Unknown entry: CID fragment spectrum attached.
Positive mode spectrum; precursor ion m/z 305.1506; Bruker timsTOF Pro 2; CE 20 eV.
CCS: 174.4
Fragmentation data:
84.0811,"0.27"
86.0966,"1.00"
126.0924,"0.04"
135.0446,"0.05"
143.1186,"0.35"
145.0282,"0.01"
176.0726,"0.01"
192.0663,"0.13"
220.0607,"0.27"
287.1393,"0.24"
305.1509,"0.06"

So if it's [M+H]+, the molecule itself is 305.1506 - 1.0073 = 304.1433 Da.
Mass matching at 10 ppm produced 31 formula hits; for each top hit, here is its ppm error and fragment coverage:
C16H20N2O4 +3.3 ppm, 97%
C14H22F2N2OS +4.1 ppm, 95%
C11H21ClN6O2 +6.2 ppm, 96%
C10H21N6O3P +6.7 ppm, 92%
C11H20F4N2O3 +7.6 ppm, 90%
Looks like C16H20N2O4 is the answer: fragments fit, +3.3 ppm, RDBE 8.
Observed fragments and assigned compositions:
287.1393 C16H19N2O3+, loss of water (H2O)
220.0607 C11H10NO4+, loss of piperidine (C5H11N)
192.0663 C10H10NO3+, loss of C6H11NO
143.1186 C7H15N2O+, loss of C9H6O3
135.0446 C8H7O2+, loss of C8H14N2O2
86.0966 C5H12N+, loss of C11H9NO4
84.0811 C5H10N+, loss of C11H11NO4; tetrahydropyridinium (piperidine type)
Putative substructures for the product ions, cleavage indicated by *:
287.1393 *C(=O)c1cccc(CC(=O)NCC(=O)N2CCCCC2)c1
220.0607 *C(=O)CNC(=O)Cc1cccc(C(=O)O)c1
192.0663 *CNC(=O)Cc1cccc(C(=O)O)c1
143.1186 *NCC(=O)N1CCCCC1
Identification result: 3-({[2-oxo-2-(piperidin-1-yl)ethyl]carbamoyl}methyl)benzoic acid (C16H20N2O4) with SMILES O=C(Cc1cccc(C(=O)O)c1)NCC(=O)N1CCCCC1.
